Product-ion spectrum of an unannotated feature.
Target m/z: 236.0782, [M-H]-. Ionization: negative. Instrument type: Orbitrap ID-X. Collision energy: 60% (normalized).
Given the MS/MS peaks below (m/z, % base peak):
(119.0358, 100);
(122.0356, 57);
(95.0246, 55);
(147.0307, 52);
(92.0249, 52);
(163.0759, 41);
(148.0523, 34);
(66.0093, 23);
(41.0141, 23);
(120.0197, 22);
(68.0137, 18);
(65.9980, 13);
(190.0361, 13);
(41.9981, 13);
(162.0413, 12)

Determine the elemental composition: C9H11N5O3. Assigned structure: CC(O)C(O)c1cnc2[nH]c(N)nc(=O)c2n1. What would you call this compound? (1R,2S)-1-(4-hydroxy-2-imino-1H-pteridin-6-yl)propane-1,2-diol.
